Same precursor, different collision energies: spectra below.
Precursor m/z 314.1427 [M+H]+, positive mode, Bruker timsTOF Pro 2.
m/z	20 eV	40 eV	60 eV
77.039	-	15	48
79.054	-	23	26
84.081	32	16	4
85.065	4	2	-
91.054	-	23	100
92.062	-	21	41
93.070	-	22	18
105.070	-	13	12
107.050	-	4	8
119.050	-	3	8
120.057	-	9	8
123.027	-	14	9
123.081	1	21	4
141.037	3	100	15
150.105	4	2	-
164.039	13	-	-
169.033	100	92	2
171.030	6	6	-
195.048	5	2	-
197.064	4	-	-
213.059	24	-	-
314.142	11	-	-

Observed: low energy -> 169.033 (C8H9O2S+) base peak; high energy -> 91.054 (C7H7+) base peak.
- Which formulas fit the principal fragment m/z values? 213.059 C10H13O3S+; 169.033 C8H9O2S+; 164.039 C5H10NO3S+; 141.037 C7H9OS+; 123.081 C8H11O+; 123.027 C7H7S+; 105.070 C8H9+; 93.070 C7H9+
- Elemental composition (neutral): C15H23NO4S
- SMILES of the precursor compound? CCOc1cc(C)c(C)cc1S(=O)(=O)NCC1CCCO1
- Identified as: 2-ethoxy-4,5-dimethyl-N-[(oxolan-2-yl)methyl]benzene-1-sulfonamide
